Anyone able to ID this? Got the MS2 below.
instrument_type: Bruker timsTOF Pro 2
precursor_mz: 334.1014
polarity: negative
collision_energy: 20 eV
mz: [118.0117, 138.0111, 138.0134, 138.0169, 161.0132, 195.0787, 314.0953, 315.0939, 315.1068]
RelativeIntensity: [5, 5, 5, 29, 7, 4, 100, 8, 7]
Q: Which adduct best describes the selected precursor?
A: [M-H]-
Q: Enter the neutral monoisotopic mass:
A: 335.1081
Q: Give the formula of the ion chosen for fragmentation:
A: C16H14F2N3O3-
Q: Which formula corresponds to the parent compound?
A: C16H15F2N3O3
Q: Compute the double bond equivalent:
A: 10
Q: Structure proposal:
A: Fc1cc(C#N)cc(F)c1C(=O)N1CC2COCCC2(C(N)=O)C1
